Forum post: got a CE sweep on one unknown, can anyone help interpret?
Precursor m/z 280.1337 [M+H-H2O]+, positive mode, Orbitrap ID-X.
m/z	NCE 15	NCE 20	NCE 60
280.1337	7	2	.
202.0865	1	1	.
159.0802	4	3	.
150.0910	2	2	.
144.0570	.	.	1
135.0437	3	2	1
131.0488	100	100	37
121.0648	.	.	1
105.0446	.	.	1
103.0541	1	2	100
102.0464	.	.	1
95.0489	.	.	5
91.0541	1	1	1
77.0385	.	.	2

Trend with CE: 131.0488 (C9H7O+) dominant early, 103.0541 (C8H7+) dominant late.
Which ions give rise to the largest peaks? 131.0488 C9H7O+; 103.0541 C8H7+. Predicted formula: C18H19NO3. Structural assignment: c1(OC)ccc(C(O)CNC(=O)C=Cc2ccccc2)cc1. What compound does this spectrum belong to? (-)-aegeline.
